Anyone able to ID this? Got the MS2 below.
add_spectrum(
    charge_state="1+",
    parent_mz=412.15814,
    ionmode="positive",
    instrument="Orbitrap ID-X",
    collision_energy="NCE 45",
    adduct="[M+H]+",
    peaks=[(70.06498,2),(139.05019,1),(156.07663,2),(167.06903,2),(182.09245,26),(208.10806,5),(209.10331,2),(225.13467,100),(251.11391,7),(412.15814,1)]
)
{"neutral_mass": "411.1518", "fragments": "251.11391 C11H15N4O3+; 225.13467 C10H17N4O2+; 208.10806 C10H14N3O2+; 182.09245 C8H12N3O2+", "formula": "C18H20F3N5O3", "rdbe": "10", "smiles": "c1ccc(C(F)(F)F)cc1NC(=O)N1CCN(c2cc(OC)nc(OC)n2)CC1"}
